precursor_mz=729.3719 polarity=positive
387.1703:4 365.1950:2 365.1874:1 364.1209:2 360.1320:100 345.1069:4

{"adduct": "[2M+H]+", "formula": "C19H28N2O3S", "instrument": "Bruker timsTOF Pro 2", "collision_energy": "20/40/60 eV combined", "ccs": "251.2"}
